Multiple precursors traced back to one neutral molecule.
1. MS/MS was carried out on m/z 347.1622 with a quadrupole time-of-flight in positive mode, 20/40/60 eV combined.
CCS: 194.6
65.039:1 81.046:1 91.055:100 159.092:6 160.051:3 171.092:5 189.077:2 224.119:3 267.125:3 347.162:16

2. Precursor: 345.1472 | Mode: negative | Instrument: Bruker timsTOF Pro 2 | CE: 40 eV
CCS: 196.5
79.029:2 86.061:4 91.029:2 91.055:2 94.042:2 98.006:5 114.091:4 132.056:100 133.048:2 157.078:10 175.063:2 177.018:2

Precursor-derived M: 346.1549 from 347.1622 as [M+H]+, 346.1545 from 345.1472 as [M-H]-.
Predicted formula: C19H18N6O. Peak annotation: from the [M+H]+ precursor, 171.092 C11H11N2+; 159.092 C10H11N2+; 91.055 C7H7+. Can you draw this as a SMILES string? Cn1ncc2cc(C(=O)NCc3cnn(Cc4ccccc4)c3)cnc21.
